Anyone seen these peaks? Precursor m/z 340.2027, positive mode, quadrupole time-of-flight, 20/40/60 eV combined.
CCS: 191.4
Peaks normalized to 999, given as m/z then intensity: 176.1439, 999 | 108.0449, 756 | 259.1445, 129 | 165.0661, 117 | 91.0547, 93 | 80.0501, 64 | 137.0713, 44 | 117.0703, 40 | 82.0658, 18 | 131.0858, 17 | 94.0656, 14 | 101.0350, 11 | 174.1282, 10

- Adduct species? [M+H]+
- Base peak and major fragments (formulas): 259.1445 C15H19N2O2+, 176.1439 C12H18N+, 165.0661 C8H9N2O2+, 108.0449 C6H6NO+, 91.0547 C7H7+
- Annotation, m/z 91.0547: C7H7+
- From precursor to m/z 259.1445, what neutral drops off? C5H7N
- List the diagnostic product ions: 91.0547 = benzyl/tropylium
- Assigned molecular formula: C20H25N3O2
- Substructures: amide, benzene ring, piperidine
- SMILES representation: Cn1cccc1C(=O)NCC(=O)N1CCC(Cc2ccccc2)CC1
